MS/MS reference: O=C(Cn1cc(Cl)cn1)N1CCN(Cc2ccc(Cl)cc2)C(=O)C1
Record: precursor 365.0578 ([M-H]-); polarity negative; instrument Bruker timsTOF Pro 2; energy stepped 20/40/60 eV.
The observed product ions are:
82.030 / 4; 97.040 / 3; 100.991 / 80; 115.007 / 2; 140.987 / 11; 158.011 / 4; 166.007 / 8; 194.024 / 3;
198.010 / 3; 198.044 / 30; 208.017 / 4; 223.065 / 63; 249.044 / 100; 323.022 / 3; 329.079 / 2; 365.058 / 85
CCS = 185.4
